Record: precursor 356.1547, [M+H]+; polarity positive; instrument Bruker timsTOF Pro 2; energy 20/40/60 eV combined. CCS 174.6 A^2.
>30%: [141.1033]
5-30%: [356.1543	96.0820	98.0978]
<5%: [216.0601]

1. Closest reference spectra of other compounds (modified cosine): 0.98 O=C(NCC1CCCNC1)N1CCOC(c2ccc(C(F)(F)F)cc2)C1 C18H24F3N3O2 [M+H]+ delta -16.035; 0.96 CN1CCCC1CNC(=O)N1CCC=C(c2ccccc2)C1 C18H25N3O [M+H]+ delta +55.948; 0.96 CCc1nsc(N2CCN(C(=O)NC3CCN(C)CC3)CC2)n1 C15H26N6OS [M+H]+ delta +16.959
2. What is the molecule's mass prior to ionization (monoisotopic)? 355.1463
3. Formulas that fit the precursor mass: C13H25NO10 (-1.2 ppm), C12H20F3N5O4 (+1.9 ppm), C17H23ClFN3O2 (+3.2 ppm), C11H22FN5O7 (-8.2 ppm), C12H26N3O7P (-9.6 ppm); 57 CHNOPSFCl formulas within 10 ppm
4. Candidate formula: C17H23ClFN3O2
5. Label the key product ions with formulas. 141.1033 C7H13N2O+; 98.0978 C6H12N+; 96.0820 C6H10N+
6. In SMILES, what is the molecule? O=C(NCC1CCCNC1)N1CCOC(c2ccc(F)c(Cl)c2)C1
